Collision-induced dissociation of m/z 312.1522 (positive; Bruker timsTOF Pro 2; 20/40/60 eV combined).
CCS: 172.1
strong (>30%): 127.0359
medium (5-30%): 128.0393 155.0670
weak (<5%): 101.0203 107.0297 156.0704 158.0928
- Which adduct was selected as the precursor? [M+H]+
- Uncharged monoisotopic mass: 311.1445
- Deduce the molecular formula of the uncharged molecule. C15H19F2N3O2
- Fragment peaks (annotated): 155.0670 C9H9F2+; 127.0359 C7H5F2+
- SMILES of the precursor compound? CCC(NCc1noc(CCOC)n1)c1ccc(F)cc1F
